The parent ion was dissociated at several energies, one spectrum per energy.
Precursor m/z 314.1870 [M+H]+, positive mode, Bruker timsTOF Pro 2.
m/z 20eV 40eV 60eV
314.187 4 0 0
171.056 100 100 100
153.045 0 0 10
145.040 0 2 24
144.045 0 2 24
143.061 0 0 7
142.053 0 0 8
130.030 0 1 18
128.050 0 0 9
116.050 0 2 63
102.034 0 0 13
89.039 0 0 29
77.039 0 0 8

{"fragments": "171.056 C10H7N2O+, 144.045 C9H6NO+, 130.030 C8H4NO+, 116.050 C8H6N+, 102.034 C7H4N+, 89.039 C7H5+", "formula": "C18H23N3O2", "smiles": "CC1(C)CCCC(CNC(=O)c2ccccc2-n2cccn2)O1"}
